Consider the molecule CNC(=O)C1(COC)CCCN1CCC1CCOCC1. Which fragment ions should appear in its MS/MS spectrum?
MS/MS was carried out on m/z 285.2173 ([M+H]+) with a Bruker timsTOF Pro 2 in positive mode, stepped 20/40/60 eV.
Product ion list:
MZ|int
285.2177|48
253.1912|12
226.1806|100
222.1495|4
128.1073|6
114.0935|8
113.0965|27
98.0963|2
96.0810|4
95.0857|6
83.0854|4
82.0648|4
69.0697|3
67.0539|2
